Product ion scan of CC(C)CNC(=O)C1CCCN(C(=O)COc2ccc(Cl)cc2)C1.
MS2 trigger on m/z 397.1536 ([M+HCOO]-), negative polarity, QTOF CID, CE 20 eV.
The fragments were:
5-30% at m/z 183.1507 [C10H19N2O-].
above 30% of base peak at m/z 126.9953 [C6H4ClO-]; 351.1486 [C18H24ClN2O3-].
Ion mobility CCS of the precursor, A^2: 196.4
